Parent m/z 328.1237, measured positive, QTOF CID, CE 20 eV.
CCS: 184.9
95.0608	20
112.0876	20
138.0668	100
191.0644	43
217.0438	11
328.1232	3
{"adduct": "[M+H]+", "candidate_formulas": "C14H22N3O2PS (-1.9 ppm), C16H17N5OS (+3.2 ppm), C20H19ClFN (-7.9 ppm), C13H13N9O2 (-8.6 ppm); 50 CHNOPSFCl formulas within 10 ppm", "formula": "C16H17N5OS", "smiles": "Cc1ccccc1-c1cnc(NC(=O)NCc2nccn2C)s1"}
